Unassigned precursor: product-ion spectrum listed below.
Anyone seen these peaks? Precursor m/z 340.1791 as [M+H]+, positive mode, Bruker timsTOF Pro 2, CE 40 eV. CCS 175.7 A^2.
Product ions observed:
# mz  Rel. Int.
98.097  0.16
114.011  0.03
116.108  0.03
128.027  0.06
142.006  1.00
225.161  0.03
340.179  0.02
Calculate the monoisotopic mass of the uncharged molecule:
339.1714
Formula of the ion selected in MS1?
C17H27ClN3O2+
Peak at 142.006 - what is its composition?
C6H5ClNO+
What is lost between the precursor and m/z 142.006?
C11H22N2O
Elemental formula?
C17H26ClN3O2
Name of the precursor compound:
1-(4-chloro-1-methyl-1H-pyrrole-2-carbonyl)-4-[2-(pyrrolidin-1-yl)ethoxy]piperidine
Suggested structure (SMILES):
C1(OCCN2CCCC2)CCN(C(=O)c2cc(Cl)cn2C)CC1
